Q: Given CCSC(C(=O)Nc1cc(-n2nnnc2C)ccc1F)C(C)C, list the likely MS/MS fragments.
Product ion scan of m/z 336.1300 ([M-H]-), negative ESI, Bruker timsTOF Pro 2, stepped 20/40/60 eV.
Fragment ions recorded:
# INTENSE [30-100%]
172.0521,212.0832,244.0569,287.0850,336.1311
# MODERATE [5-30%]
146.0487,149.0393,156.0570,157.0282,158.0355,163.0553,164.0627,171.0436,192.0691,211.0757,258.0711,259.0791,316.1248
Collision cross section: 179.9
